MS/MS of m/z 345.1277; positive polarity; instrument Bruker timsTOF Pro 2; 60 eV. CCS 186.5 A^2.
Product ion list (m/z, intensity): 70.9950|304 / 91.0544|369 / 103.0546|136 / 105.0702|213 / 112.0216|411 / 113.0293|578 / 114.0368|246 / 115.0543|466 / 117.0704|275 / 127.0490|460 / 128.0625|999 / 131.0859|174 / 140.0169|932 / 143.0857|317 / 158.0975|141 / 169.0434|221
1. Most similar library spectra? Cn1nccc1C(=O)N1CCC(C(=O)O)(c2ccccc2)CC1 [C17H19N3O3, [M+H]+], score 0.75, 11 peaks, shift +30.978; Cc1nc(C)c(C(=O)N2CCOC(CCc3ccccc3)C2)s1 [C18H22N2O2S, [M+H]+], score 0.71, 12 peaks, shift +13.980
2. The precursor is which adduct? [M+H]+
3. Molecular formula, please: C18H20N2O3S
4. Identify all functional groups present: carboxylic acid; amide; benzene ring; piperidine; thiazole
5. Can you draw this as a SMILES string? Cc1nc(C)c(C(=O)N2CCC(C(=O)O)(c3ccccc3)CC2)s1
